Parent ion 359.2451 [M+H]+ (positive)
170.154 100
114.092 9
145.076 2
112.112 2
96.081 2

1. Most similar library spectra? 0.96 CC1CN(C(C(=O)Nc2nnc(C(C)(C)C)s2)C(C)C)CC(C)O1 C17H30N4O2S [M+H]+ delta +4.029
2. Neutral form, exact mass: 358.2369
3. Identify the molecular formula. C20H30N4O2
4. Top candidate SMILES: Cc1cccn2cc(CNC(=O)C(C(C)C)N3CC(C)OC(C)C3)nc12
5. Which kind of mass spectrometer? Bruker timsTOF Pro 2
6. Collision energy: 40 eV
7. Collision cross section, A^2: 192.3
